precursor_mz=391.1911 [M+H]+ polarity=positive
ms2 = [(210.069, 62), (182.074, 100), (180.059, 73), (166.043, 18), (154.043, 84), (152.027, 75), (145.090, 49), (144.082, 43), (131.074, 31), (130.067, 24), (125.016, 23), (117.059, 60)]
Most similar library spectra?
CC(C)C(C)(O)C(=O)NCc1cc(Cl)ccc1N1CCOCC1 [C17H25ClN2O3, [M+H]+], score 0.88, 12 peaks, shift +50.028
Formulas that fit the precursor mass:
C10H28ClFN10OS (-0.7 ppm), C20H27ClN4O2 (+4.0 ppm), C13H23F5N6O2 (+9.1 ppm), C15H22N10O3 (-9.8 ppm); 101 CHNOPSFCl formulas within 10 ppm
Best-fit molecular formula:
C20H27ClN4O2
Motif-indicating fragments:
125.016 = chlorobenzyl
Compound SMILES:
OC1CC(Cn2cccn2)CC1NCc1c(Cl)cccc1N1CCOCC1
MS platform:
Bruker timsTOF Pro 2
Which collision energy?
60 eV
Collision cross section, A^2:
185.0
